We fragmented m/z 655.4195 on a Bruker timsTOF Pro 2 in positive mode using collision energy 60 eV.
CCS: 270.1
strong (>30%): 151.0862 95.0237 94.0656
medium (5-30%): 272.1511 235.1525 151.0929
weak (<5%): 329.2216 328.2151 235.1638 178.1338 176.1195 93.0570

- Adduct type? [2M+H]+
- MolecularFormula: C18H25N5O
- Fragment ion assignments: 272.1511 C14H18N5O+; 151.0862 C8H11N2O+; 95.0237 C4H3N2O+; 94.0656 C6H8N+; 93.0570 C6H7N+
- Proposed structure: n1cc(C(=O)N2CCN(Cc3cccnc3)CC2)cn1C(C)(C)C
